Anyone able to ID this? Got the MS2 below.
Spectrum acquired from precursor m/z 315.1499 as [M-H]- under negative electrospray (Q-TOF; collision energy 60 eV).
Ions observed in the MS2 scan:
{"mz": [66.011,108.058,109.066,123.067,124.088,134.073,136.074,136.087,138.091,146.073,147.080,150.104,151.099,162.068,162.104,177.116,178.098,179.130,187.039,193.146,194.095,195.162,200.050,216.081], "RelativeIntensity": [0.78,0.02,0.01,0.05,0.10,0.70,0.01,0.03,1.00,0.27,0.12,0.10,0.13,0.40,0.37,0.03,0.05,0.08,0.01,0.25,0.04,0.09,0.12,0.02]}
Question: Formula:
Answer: C13H24N4O3S
Question: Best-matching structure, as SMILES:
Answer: CC(C)CNC(=O)C(C)S(=O)(=O)c1nc(C(C)(C)C)n[nH]1
Question: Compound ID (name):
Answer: 2-[(3-tert-butyl-1H-1,2,4-triazol-5-yl)sulfonyl]-N-(2-methylpropyl)propanamide
